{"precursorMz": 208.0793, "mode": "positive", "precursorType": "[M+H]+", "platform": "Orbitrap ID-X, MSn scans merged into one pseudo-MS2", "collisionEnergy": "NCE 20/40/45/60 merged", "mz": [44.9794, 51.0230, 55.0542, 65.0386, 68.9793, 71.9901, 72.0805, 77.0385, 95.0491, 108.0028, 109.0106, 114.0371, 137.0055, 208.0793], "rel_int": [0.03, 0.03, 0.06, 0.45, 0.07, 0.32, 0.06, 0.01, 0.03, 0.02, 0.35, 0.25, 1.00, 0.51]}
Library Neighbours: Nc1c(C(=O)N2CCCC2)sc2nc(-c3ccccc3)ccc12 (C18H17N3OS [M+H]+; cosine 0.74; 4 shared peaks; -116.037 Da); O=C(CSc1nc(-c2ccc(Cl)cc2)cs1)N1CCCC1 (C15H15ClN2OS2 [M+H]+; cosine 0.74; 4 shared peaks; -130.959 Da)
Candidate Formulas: C11H13NOS (+1.2 ppm), C8H14FNO2S (-4.4 ppm)
Formula: C11H13NOS
Precursor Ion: C11H14NOS+
Fragments: 137.0055 C7H5OS+; 114.0371 C5H8NS+; 109.0106 C6H5S+; 71.9901 C2H2NS+; 65.0386 C5H5+
Groups: phenol, benzene ring, pyrrolidine
Smiles: c1(C(=S)N2CCCC2)ccccc1O
Name: K-Ras-IN-1
